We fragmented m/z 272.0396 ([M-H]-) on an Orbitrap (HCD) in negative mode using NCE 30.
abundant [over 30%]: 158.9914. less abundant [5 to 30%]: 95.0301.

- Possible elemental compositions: C7H17ClN3O2PS (+0.4 ppm), C11H12FNO4S (-0.8 ppm), C11H10ClF2N3O (-4.3 ppm); 14 CHNOPSFCl formulas within 5 ppm
- Which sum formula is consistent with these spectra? C11H12FNO4S
- Label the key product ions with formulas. 95.0301 C6H4F-
- Neutral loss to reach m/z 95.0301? C5H7NO4S
- Double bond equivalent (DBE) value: 6
- Putative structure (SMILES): O=C(O)C1CCCN1S(=O)(=O)c1ccc(F)cc1
